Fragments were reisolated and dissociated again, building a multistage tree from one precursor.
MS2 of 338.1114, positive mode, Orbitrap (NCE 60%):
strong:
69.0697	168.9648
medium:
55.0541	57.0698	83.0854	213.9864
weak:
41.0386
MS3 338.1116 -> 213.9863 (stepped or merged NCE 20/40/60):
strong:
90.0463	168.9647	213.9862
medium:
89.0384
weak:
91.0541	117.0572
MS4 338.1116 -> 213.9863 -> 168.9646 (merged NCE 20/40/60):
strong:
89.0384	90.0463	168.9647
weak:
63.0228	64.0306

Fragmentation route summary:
C17H25BrNO+ -(C9H16)-> C8H9BrNO+ -(CH3NO)-> C7H6Br+
Question: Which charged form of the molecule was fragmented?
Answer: [M+H]+
Question: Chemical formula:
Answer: C17H24BrNO
Question: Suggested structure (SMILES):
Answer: c1cc(Br)ccc1CC(=O)NC1CC(C)CC(C)(C)C1
